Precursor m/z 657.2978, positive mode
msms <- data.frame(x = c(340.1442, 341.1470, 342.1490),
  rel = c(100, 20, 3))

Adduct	[2M+Na]+
Formula	C17H20FN3O2
Instrument	Bruker timsTOF Pro 2
Collision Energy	20 eV
Ccs	248.2
